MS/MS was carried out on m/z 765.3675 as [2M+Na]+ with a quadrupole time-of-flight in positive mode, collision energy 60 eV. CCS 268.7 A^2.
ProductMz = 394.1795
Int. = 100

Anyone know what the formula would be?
C22H26FNO3
Major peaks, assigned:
394.1795 C22H26FNNaO3+
Equivalents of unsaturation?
10
